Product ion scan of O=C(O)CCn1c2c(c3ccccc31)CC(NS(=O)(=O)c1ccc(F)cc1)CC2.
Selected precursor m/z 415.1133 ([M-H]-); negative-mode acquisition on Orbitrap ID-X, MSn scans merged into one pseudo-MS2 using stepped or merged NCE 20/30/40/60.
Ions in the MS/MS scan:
61.970 / 191; 78.973 / 182; 79.981 / 212; 110.041 / 421; 174.003 / 999; 325.016 / 123; 343.091 / 315; 415.112 / 342
